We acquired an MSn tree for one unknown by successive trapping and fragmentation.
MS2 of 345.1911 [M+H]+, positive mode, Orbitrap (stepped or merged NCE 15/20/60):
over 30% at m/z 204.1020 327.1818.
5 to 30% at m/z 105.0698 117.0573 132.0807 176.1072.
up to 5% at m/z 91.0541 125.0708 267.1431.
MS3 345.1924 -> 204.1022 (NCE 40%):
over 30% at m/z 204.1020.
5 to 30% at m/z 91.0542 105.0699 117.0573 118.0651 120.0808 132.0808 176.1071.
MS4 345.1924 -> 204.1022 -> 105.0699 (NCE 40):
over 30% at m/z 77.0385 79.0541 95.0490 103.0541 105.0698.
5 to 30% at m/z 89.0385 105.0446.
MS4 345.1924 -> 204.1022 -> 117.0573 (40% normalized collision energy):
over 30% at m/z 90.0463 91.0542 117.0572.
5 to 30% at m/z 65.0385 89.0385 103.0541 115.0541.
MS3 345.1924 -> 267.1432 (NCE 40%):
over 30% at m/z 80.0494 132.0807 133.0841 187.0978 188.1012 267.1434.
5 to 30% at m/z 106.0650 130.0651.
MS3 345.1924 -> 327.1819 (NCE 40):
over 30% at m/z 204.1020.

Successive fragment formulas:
C18H25N4O3+ -(C6H11N3O)-> C12H14NO2+ -(C4H7O2)-> C8H7N+
C18H25N4O3+ -(H2O)-> C18H23N4O2+
From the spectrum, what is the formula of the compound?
C18H24N4O3
Structure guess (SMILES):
Cc1cc(C(=O)NCC(O)c2ccnn2C)ccc1N1CCOCC1
